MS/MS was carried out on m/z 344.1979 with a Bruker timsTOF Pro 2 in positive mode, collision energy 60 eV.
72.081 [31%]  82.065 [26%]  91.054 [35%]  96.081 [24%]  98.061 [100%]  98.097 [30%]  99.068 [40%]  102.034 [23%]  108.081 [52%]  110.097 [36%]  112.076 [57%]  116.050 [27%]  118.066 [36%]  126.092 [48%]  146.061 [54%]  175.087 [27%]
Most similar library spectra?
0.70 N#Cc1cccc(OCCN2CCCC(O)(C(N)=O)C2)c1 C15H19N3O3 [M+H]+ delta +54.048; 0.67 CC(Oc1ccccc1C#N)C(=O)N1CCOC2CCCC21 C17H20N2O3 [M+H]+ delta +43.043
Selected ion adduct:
[M+H]+
Which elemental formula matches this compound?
C19H25N3O3
Assigned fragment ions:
146.061 C9H8NO+; 112.076 C6H10NO+; 98.061 C5H8NO+
RDBE:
9
Annotated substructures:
amide, alcohol, tertiary amine, nitrile, benzene ring, piperidine, pyrrolidine
Give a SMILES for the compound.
N#Cc1cccc(OCCN2CCCC(O)(C(=O)N3CCCC3)C2)c1
